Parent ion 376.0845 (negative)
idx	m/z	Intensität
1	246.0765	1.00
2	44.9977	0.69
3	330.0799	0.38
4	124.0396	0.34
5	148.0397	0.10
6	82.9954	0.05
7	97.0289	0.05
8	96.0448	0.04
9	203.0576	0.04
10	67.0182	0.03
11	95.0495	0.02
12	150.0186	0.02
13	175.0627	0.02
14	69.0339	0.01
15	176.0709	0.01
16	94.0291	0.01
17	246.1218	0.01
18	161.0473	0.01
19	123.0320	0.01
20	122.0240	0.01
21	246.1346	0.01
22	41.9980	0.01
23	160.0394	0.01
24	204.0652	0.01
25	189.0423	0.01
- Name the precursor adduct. [M+HCOO]-
- Neutral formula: C17H17NO4S
- Peak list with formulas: 330.0799 C17H16NO4S-; 246.0765 C13H12NO4-; 124.0396 C6H6NO2-
- DBE: 10
- Annotation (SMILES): Cc1cc(C(=O)NCC(O)(c2ccoc2)c2cccs2)c(C)o1
- Which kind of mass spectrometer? Orbitrap ID-X
- Which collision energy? stepped or merged NCE 15/20/60
